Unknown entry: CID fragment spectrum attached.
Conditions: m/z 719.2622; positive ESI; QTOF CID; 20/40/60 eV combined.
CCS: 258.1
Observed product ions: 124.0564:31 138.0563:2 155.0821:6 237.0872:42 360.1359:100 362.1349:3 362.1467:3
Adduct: [2M+H]+
Neutral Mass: 359.1281
Precursor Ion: C36H37F2N6O8+
Formula: C18H18FN3O4
Groups: amide; lactam; alcohol; benzene ring; aryl fluoride
Smiles: O=C(C1CC(=O)N(c2ccccc2F)C1)N1CC(c2cc(CO)on2)C1
Name: 1-(2-fluorophenyl)-4-{3-[5-(hydroxymethyl)-1,2-oxazol-3-yl]azetidine-1-carbonyl}pyrrolidin-2-one
